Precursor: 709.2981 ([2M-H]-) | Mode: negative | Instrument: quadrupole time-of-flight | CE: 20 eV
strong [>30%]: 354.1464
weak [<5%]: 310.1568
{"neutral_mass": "355.1532", "precursor_ion": "C38H41N6O8-", "formula": "C19H21N3O4", "rdbe": "11", "smiles": "O=C(NC(CN1CCOCC1)c1ccccc1)c1ccc(C(=O)O)nc1"}
